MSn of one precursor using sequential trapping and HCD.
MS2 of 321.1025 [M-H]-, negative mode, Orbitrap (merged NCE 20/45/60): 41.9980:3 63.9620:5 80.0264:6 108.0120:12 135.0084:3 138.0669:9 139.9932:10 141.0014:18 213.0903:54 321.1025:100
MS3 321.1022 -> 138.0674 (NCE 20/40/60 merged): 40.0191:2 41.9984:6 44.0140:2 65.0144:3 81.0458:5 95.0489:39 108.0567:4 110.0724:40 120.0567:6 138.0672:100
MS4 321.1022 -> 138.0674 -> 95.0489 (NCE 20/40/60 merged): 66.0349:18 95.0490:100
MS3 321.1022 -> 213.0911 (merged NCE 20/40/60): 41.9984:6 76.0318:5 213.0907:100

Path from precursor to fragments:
C14H17N4O3S- -(C8H9NO2S)-> C6H8N3O- -(C2H3O)-> C4H5N3-
Q: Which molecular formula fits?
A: C14H18N4O3S
Q: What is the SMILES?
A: Cc1cc(NC(=O)c2ccc(S(=O)(=O)N(C)C)cc2)n(C)n1
